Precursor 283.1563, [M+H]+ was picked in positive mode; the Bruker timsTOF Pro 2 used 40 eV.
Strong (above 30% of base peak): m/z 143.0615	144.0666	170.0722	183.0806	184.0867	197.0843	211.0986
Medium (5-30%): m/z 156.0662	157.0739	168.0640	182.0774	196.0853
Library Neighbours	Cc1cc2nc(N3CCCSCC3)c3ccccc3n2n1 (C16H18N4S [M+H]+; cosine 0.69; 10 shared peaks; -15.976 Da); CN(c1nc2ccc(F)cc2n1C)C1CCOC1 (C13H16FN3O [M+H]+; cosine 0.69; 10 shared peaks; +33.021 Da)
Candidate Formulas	C13H19FN4O2 (-0.6 ppm), C13H27FOS2 (+1.0 ppm), C16H18N4O (+3.4 ppm), C12H24ClFN2O2 (-7.1 ppm); 20 CHNOPSFCl formulas within 10 ppm
Formula	C16H18N4O
Groups	aniline nitrogen, nitrile, benzene ring, pyrazole
Smiles	c1cnn(-c2cccc(N3CCOCC(C)C3)c2C#N)c1
